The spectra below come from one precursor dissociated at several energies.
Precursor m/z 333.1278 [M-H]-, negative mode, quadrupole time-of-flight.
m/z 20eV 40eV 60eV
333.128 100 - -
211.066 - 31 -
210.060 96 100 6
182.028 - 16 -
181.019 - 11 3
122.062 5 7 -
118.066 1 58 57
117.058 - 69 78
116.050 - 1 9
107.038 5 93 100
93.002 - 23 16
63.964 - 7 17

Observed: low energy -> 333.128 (C17H21N2O3S-) base peak; high energy -> 107.038 (C6H5NO-) base peak.
Fragments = 210.060 C10H12NO2S-; 182.028 C8H8NO2S-; 181.019 C8H7NO2S-; 118.066 C8H8N-; 117.058 C8H7N-; 107.038 C6H5NO-; 93.002 C2H5O2S-; 63.964 O2S-
Formula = C17H22N2O3S
Smiles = N(c1ccc(C(C)Nc2ccccc2OC)cc1)S(=O)(=O)CC
